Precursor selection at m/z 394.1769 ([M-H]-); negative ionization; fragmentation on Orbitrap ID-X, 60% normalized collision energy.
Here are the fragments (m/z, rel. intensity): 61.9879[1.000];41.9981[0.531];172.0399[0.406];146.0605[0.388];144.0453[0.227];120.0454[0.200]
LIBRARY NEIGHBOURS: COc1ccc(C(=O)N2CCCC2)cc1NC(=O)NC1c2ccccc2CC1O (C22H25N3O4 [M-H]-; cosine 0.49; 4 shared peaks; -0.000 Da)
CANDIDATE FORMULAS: C22H25N3O4 (-0.8 ppm), C15H27F6N3S (+3.0 ppm), C15H22FN9O3 (+3.1 ppm), C17H28F3N3O2S (-3.2 ppm), C15H22F5N7 (-3.8 ppm); 43 CHNOPSFCl formulas within 5 ppm
FORMULA: C22H25N3O4
DIAGNOSTIC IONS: 41.9981 = cyanate
RDBE: 12
SMILES: O=C(NC1CCN(C(=O)c2ccoc2)CC1)C1CCCN1C(=O)c1ccccc1
